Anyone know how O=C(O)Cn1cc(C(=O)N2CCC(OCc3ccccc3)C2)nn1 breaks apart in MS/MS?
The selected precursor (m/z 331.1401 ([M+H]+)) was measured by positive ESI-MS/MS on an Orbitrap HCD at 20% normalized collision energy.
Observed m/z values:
**Small peaks, up to 5%** 218.118, 86.060, 82.029, 68.049
**Mid-size peaks, 5 to 30%** 331.140, 239.077, 178.123, 176.107, 128.034, 114.055, 70.065
**Big peaks, over 30%** 91.054
